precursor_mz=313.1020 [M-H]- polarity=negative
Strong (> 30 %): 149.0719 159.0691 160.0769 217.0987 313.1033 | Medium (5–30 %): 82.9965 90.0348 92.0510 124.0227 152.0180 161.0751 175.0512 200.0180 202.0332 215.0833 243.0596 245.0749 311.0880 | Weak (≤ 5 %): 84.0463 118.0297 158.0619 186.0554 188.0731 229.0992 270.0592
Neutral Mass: 314.1089
Candidate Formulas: C17H18N2O2S (+1.2 ppm), C11H24Cl2N4S (-1.9 ppm), C10H23N2O5PS (+8.7 ppm), C9H16F6N2O3 (+8.8 ppm); 52 CHNOPSFCl formulas within 10 ppm
Formula: C17H18N2O2S
Rdbe: 10
Smiles: CN(Cc1ccsc1)C(=O)c1cccc(NC(=O)C2CC2)c1
Instrument: Bruker timsTOF Pro 2
Collision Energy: 40 eV
Ccs: 177.5
